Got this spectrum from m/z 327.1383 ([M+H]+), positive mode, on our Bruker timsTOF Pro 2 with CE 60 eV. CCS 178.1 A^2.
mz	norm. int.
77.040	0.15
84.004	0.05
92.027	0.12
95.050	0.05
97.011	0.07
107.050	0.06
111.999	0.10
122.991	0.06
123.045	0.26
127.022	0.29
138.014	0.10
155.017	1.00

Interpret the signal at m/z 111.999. C5H4OS+
Assigned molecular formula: C15H22N2O4S
Substructure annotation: amide, methoxy, primary amine, benzene ring, pyrrolidine
Assigned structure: COc1ccc(S(=O)(=O)CC(C)C(=O)N2CCC(N)C2)cc1
